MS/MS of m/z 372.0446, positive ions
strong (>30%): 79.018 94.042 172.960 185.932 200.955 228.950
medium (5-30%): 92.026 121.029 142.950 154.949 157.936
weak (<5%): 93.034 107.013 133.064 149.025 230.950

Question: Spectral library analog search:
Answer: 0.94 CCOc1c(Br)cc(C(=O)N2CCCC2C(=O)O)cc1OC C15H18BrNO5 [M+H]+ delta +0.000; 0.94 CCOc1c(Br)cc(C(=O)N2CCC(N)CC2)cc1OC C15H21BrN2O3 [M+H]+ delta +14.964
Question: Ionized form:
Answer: [M+H]+
Question: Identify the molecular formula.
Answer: C15H18BrNO5
Question: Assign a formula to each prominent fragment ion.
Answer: 228.950 C8H6BrO3+, 200.955 C7H6BrO2+, 172.960 C6H6BrO+
Question: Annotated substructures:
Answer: carboxylic acid, amide, methoxy, benzene ring, aryl bromide
Question: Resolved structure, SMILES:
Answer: C(=O)(O)CN(C(=O)c1cc(Br)c(OCC)c(OC)c1)C1CC1
Question: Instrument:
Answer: Bruker timsTOF Pro 2
Question: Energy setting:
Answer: 60 eV
Question: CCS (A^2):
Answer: 244.2
